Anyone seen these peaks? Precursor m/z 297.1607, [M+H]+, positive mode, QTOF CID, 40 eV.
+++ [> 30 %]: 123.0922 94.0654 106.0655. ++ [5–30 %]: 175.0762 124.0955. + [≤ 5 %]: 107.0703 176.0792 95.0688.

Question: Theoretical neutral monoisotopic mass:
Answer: 296.1525
Question: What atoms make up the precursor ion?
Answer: C18H21N2O2+
Question: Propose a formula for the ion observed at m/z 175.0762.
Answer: C11H11O2+
Question: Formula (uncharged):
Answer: C18H20N2O2
Question: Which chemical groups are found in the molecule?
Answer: amide, phenol, benzene ring, pyridine
Question: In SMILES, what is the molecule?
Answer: C1CCc2ccc(C(=O)NCc3ccncc3C)c(O)c2C1
